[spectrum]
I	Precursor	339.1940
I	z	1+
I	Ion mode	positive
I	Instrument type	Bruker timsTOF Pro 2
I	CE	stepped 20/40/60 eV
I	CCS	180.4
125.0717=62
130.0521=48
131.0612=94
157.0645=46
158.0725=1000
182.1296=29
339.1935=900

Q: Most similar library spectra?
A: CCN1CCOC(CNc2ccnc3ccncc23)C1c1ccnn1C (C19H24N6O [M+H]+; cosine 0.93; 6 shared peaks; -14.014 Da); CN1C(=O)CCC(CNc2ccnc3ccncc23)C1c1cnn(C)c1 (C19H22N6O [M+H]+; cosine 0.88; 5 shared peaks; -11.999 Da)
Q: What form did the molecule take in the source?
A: [M+H]+
Q: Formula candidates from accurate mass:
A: C17H26F4O2 (-0.5 ppm), C18H22N6O (+3.6 ppm), C18H30N2S2 (+5.0 ppm), C16H32FO2PS (+6.7 ppm), C20H31ClS (+9.5 ppm); 34 CHNOPSFCl formulas within 10 ppm
Q: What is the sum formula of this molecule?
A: C18H22N6O
Q: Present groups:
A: tertiary amine; pyridine; morpholine; pyrazole
Q: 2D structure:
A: CN1CCOC(CNc2ccnc3ccncc23)C1c1ccnn1C
Q: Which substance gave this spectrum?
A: N-{[(2S,3S)-4-methyl-3-(1-methyl-1H-pyrazol-5-yl)morpholin-2-yl]methyl}-1,6-naphthyridin-4-amine
